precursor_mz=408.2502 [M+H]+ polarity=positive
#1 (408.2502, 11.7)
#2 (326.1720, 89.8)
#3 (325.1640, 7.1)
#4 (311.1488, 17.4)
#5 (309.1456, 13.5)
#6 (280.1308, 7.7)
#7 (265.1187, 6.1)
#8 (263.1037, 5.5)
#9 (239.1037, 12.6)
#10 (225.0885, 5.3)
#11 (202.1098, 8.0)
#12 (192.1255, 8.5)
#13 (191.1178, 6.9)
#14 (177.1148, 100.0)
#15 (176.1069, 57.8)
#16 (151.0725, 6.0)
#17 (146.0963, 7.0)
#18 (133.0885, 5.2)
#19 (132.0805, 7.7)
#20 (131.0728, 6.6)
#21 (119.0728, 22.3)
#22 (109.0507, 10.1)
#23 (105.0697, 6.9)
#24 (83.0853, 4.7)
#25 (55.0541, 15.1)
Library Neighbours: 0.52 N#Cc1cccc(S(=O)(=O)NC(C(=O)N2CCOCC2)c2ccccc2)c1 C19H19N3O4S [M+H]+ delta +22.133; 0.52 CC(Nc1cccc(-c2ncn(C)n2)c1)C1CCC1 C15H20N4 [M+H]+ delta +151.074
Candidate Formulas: C22H37N3S2 (+0.1 ppm), C22H29N7O (-1.1 ppm), C17H29F4N7 (+2.1 ppm), C20H38ClNO5 (-2.3 ppm); 23 CHNOPSFCl formulas within 5 ppm
Formula: C22H29N7O
Fragments: 326.1720 C16H20N7O+; 177.1148 C11H15NO+; 176.1069 C11H14NO+
Class: Oxazinanes / Morpholines
Smiles: Cc1cc(N2CCOCC2)ccc1Nc1nc(NC2CCCCC2)c2[nH]cnc2n1
Instrument: Orbitrap ID-X
Collision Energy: NCE 60%
